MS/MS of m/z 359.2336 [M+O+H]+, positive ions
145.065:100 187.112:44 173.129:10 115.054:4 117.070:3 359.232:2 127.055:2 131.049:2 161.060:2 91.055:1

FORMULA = C21H30N2O2
RDBE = 8
SMILES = C1CN(Cc2c(CCCC)oc3ccccc23)CCC1N(C)C(C)=O
INSTRUMENT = Bruker timsTOF Pro 2
COLLISION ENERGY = stepped 20/40/60 eV
CCS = 192.4
